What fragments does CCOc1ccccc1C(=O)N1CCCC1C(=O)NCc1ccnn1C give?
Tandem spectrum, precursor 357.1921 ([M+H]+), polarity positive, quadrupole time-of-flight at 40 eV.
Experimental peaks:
121.065=1000;149.060=942;121.029=557;131.050=209;93.070=89;95.061=73;103.055=63;93.034=42;91.055=39;77.039=32
Ion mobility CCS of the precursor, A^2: 180.5
